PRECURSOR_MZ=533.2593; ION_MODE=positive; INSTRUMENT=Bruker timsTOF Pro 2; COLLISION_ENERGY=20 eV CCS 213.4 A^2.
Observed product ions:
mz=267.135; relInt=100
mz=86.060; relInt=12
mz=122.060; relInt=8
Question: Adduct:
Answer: [2M+H]+
Question: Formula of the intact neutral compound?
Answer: C13H18N2O4
Question: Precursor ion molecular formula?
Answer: C26H37N4O8+
Question: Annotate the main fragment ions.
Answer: 267.135 C13H19N2O4+, 122.060 C7H8NO+, 86.060 C4H8NO+
Question: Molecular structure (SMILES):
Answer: Cc1ccc(C(=O)N2CCOCC2CC(=O)O)n1C
